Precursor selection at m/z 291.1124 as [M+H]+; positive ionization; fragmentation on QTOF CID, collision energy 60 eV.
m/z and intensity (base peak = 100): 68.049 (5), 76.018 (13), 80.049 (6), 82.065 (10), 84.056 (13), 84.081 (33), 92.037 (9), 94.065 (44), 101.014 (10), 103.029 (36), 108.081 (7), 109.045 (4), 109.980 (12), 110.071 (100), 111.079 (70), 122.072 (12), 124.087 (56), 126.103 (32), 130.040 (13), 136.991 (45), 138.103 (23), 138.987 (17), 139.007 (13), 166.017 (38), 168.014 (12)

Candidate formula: C13H15ClN6. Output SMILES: CC(C)c1nnc(CNc2ncc(C#N)cc2Cl)n1C.
